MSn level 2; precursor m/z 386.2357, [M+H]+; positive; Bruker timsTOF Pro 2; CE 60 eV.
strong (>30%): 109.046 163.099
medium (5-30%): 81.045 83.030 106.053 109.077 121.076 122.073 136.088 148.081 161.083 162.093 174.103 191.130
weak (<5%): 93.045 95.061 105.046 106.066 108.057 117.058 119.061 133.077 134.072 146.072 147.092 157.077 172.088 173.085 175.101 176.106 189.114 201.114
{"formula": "C21H28FN5O", "groups": "amide, primary amine, aniline nitrogen, benzene ring, pyrrolidine, pyrimidine, aryl fluoride", "smiles": "Cc1nc(C(=O)N(Cc2cccc(F)c2)C(C)C)nc(N2CCC(N)C2)c1C"}
